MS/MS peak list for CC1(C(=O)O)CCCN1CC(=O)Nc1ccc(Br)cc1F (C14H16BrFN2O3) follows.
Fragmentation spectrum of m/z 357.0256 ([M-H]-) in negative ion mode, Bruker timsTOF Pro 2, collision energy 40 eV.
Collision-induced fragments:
<moz>78.9190 80.0501 124.0774 140.0720 184.9487 185.9565 187.9521 195.9397 264.9982 285.0037 291.0119 293.0296</moz>
<height>100 9 2 31 26 8 89 10 31 9 6 2</height>
CCS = 173.5
